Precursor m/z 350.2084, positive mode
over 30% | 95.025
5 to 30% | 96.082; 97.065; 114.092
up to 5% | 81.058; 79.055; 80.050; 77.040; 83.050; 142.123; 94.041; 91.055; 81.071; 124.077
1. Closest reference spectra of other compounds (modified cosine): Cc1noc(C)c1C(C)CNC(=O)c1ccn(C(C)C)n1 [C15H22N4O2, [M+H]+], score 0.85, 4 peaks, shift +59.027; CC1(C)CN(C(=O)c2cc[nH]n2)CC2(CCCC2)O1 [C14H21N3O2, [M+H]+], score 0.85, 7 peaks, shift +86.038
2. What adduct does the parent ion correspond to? [M+H]+
3. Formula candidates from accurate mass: C18H27N3O4 (+2.8 ppm), C16H24FN7O (-4.3 ppm), C12H28N7O3P (+5.7 ppm), C13H27F4N3O3 (+6.5 ppm), C17H30F2NO2P (+8.3 ppm); 29 CHNOPSFCl formulas within 10 ppm
4. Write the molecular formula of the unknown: C18H27N3O4
5. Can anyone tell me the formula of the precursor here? C18H28N3O4+
6. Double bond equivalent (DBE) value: 7
7. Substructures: carboxylic acid, amide, pyrazole
8. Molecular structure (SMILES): CCOC1CC(NC(=O)c2ccnn2C2CCCC2)(C(=O)O)C1(C)C
9. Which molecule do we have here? 1-(1-cyclopentyl-1H-pyrazole-5-amido)-3-ethoxy-2,2-dimethylcyclobutane-1-carboxylic acid
10. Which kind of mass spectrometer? Bruker timsTOF Pro 2
11. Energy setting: 60 eV
12. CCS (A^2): 189.1
